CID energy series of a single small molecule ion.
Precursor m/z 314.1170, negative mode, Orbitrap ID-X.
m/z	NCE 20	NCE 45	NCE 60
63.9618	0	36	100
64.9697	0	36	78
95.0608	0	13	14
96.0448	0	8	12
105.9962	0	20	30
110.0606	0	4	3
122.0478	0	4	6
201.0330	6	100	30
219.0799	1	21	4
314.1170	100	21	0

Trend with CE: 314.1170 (C13H20N3O4S-) dominant early, 63.9618 (O2S-) dominant late.
{"adduct": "[M-H]-", "formula": "C13H21N3O4S", "smiles": "Cc1noc(C)c1S(=O)(=O)NC1CN(C2CCOCC2)C1"}
